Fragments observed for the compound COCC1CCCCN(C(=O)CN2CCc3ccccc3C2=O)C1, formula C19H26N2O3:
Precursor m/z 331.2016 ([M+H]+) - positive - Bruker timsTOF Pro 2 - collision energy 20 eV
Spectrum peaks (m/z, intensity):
188.0711 (100, C11H10NO2+), 160.0760 (30, C10H10NO+), 144.1389 (12, C8H18NO+)
Ion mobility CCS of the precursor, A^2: 177.3
